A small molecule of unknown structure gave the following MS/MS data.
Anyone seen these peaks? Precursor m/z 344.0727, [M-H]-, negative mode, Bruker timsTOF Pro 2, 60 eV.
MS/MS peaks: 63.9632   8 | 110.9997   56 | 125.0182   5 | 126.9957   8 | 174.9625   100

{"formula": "C15H20ClNO4S", "smiles": "COC(=O)C1(NS(=O)(=O)c2cccc(Cl)c2)CCCCCC1"}
